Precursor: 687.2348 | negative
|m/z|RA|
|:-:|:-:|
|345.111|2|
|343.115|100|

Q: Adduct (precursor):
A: [2M-H]-
Q: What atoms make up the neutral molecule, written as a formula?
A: C15H21FN2O4S
Q: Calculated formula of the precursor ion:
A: C30H41F2N4O8S2-
Q: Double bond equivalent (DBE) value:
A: 6
Q: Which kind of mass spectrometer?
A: Bruker timsTOF Pro 2
Q: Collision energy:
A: 20/40/60 eV combined
Q: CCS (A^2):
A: 258.9
